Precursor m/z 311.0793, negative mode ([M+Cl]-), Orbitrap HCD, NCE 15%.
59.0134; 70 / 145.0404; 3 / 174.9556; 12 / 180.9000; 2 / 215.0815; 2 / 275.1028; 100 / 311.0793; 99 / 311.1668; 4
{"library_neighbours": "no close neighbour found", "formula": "C14H16N2O4", "class": "1-benzopyrans", "groups": "amide, alcohol, nitrile, benzene ring", "smiles": "CC(=O)N(O)C1c2cc(C#N)ccc2OC(C)(C)C1O"}
